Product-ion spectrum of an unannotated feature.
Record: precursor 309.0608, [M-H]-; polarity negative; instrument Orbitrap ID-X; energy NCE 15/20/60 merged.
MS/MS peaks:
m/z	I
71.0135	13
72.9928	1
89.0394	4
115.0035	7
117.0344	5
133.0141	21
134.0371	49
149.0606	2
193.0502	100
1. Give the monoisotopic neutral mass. 310.0689
2. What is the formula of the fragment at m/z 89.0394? C7H5-
3. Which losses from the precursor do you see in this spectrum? C10H8O3 (a feruloyl unit) to 133.0141
4. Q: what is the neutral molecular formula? C14H14O8
5. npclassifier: Shikimates and Phenylpropanoids; Phenylpropanoids (C6-C3); Cinnamic acids and derivatives
6. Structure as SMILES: COc1cc(C=CC(=O)OC(CC(=O)O)C(=O)O)ccc1O
7. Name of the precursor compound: feruloyl malate
8. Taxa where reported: Vicia faba, Raphanus sativus, Brassica rapa, Raphanus raphanistrum
